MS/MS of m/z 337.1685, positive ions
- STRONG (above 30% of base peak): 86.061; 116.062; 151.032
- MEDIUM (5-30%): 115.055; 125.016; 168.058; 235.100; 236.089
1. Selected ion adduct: [M+H]+
2. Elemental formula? C18H25ClN2O2
3. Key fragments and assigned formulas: 151.032 C9H8Cl+; 116.062 C9H8+; 86.061 C4H8NO+
4. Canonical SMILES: CC(C)(C)C(=O)NCCCC(=O)NC1CC1c1ccccc1Cl
5. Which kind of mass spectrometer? Bruker timsTOF Pro 2
6. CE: 40 eV
7. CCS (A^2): 188.8
